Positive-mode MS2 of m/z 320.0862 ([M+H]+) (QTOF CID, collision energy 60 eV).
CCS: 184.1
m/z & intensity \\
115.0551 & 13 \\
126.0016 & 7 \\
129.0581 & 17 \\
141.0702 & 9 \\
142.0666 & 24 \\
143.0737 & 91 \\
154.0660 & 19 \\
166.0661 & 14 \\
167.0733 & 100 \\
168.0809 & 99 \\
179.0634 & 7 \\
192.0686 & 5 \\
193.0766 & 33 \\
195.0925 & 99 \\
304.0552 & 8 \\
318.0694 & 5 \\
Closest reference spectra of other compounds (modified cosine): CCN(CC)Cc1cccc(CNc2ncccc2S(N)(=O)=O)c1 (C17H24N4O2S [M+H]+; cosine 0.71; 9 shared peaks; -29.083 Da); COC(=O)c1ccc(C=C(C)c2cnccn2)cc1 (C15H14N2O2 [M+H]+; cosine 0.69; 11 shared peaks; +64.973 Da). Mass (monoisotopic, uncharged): 319.0779. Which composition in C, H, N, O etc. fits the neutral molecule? C18H13N3OS. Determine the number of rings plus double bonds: 14. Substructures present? benzene ring; pyridine; thiophene; pyrimidine. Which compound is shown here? 2-[1-(isoquinolin-6-yl)prop-1-en-2-yl]-3H,4H-thieno[2,3-d]pyrimidin-4-one. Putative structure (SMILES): CC(=Cc1ccc2cnccc2c1)c1nc2sccc2c(=O)[nH]1.
